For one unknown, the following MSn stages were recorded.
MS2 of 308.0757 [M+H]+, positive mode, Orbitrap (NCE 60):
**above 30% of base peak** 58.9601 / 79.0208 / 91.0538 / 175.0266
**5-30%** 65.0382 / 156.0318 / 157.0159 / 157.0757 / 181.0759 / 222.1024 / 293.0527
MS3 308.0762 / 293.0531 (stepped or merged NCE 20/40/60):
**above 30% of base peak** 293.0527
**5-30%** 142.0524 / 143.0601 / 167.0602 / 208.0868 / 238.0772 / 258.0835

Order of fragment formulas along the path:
C15H13ClF2N3+, minus CH3 gives C14H10ClF2N3+
{"formula": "C15H12ClF2N3", "smiles": "c1(C(F)(F)Cl)cc(C)nc2cc(-c3ccc(C)cc3)nn12", "name": "7-[chloro(difluoro)methyl]-5-methyl-2-(4-methylphenyl)pyrazolo[1,5-a]pyrimidine"}
